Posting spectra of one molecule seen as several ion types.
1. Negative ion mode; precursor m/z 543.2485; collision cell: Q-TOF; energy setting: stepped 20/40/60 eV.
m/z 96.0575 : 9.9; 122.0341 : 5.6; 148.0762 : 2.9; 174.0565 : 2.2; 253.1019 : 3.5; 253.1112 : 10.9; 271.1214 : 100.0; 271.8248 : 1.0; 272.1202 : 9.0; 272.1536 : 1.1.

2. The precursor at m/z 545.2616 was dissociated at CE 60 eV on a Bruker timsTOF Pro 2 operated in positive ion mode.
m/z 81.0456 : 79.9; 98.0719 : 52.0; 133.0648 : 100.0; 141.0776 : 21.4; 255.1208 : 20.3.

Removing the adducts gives 272.1279 from 543.2485 as [2M-H]-; 272.1272 from 545.2616 as [2M+H]+.
1. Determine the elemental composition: C14H16N4O2
2. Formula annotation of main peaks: from the [2M+H]+ precursor, 141.0776 C5H9N4O+, 133.0648 C9H9O+, 98.0719 C4H8N3+, 81.0456 C4H5N2+
3. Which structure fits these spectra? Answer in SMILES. O=C(NCc1cc[nH]n1)NC1c2ccccc2CC1O
